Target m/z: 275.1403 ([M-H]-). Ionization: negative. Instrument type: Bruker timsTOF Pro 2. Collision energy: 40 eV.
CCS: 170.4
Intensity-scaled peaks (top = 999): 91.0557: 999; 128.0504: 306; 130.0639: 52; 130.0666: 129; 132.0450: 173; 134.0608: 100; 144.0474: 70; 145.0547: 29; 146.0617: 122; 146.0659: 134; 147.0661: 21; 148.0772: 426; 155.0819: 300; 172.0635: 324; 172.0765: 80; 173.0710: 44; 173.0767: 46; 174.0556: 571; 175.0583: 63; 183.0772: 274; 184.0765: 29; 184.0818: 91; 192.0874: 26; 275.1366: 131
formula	C15H20N2O3
smiles	Cc1ccccc1C(=O)NCC(=O)NC1CCCOC1
name	2-[(2-methylphenyl)formamido]-N-(oxan-3-yl)acetamide
